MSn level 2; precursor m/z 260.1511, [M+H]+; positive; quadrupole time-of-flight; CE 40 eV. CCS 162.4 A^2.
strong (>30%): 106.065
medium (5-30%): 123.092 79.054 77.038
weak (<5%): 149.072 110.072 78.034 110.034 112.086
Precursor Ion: C13H18N5O+
Formula: C13H17N5O
Groups: urea; pyridine; pyrazole
Smiles: c1ccnc(CNC(=O)Nc2cnn(CC)c2)c1C
Name: 3-(1-ethyl-1H-pyrazol-4-yl)-1-[(3-methylpyridin-2-yl)methyl]urea
